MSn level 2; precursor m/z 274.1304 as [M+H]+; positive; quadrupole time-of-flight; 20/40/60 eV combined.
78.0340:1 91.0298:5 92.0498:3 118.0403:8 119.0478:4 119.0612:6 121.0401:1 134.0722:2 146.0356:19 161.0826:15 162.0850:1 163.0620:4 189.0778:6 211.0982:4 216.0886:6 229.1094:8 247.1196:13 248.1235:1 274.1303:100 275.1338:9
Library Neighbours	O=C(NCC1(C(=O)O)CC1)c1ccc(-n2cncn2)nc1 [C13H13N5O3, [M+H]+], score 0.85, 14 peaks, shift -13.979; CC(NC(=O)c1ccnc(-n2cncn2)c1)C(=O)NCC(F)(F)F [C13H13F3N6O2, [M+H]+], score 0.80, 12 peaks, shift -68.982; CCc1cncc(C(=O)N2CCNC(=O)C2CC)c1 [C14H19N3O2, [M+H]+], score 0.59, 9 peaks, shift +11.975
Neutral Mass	273.1226
Formula	C13H15N5O2
Smiles	CC1(O)CC(NC(=O)c2ccnc(-n3cncn3)c2)C1
